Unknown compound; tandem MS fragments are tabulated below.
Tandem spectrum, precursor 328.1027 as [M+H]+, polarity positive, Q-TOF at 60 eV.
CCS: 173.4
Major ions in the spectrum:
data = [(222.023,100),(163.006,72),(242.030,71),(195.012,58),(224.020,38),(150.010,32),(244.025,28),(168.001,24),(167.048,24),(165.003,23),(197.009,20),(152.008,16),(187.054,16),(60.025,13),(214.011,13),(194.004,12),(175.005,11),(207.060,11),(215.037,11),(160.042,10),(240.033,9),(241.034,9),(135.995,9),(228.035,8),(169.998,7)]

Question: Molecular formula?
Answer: C15H16ClF2N3O
Question: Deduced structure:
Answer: O(C)CC1(C)CN(c2nc(C(F)F)nc3ccc(Cl)cc23)C1
